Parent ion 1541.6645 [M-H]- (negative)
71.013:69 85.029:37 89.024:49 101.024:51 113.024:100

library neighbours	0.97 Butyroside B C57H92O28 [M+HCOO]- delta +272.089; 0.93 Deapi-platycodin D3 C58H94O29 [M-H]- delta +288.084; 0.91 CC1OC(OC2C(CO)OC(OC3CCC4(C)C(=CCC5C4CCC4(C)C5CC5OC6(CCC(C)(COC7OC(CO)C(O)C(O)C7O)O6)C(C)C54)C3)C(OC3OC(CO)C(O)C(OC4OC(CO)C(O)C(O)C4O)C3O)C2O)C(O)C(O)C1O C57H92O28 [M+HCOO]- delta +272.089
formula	C70H110O37
class	Prenol lipids / Terpene glycosides
groups	carboxylic acid; ester; aldehyde; alcohol; glycoside
smiles	CC1OC(OC2C(C)OC(OC(=O)C34CCC(C)(C)CC3C3=CCC5C6(C)CCC(OC7OC(C(=O)O)C(O)C(OC8OCC(O)C(O)C8O)C7OC7OC(CO)C(O)C(O)C7O)C(C)(C=O)C6CCC5(C)C3(C)CC4O)C(OC3OC(CO)C(O)C(O)C3O)C2O)C(O)C(O)C1OC1OCC(O)C(O)C1O
instrument	Orbitrap ID-X
collision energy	NCE 45
